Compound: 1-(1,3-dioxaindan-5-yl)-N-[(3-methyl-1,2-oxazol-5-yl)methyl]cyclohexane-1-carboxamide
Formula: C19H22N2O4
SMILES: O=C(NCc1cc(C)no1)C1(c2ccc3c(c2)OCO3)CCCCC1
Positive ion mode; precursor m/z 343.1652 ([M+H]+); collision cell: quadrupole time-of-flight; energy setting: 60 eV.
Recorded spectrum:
135.044(100) [C8H7O2+]
96.045(37) [C5H6NO+]
81.071(17) [C6H9+]
79.055(12) [C6H7+]
77.039(10) [C6H5+]
105.034(5) [C7H5O+]
103.055(4) [C8H7+]
131.049(3) [C9H7O+]
Ion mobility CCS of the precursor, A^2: 183.7
